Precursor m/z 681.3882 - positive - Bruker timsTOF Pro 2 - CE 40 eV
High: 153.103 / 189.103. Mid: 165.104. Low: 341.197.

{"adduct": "[2M+H]+", "formula": "C19H24N4O2", "smiles": "Cn1cc(C2OCCC2CNC2CCN(c3ccccc3)C2=O)cn1"}
